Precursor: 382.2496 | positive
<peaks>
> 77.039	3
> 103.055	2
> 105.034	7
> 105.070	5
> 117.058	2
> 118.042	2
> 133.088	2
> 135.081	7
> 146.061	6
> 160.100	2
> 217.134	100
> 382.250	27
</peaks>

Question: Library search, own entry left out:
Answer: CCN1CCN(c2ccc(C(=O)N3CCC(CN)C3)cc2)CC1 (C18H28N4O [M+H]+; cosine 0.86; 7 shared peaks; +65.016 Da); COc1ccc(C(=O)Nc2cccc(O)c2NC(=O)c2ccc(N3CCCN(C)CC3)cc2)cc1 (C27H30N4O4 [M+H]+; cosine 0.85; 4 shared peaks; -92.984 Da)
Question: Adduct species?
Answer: [M+H]+
Question: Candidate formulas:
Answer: C18H34F3N3S (-0.6 ppm), C23H31N3O2 (+1.8 ppm), C13H32FN9OS (-3.0 ppm), C20H35ClF3N (+3.4 ppm), C15H35N5O4S (+3.5 ppm); 33 CHNOPSFCl formulas within 10 ppm
Question: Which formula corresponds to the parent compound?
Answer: C23H31N3O2
Question: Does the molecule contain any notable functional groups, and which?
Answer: amide, methoxy, tertiary amine, aniline nitrogen, benzene ring, piperazine
Question: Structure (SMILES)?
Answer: C(Cc1ccccc1OC)N(C)C(=O)c1ccc(N2CCN(CC)CC2)cc1
Question: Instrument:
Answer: Bruker timsTOF Pro 2
Question: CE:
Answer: stepped 20/40/60 eV
Question: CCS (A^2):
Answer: 201.3
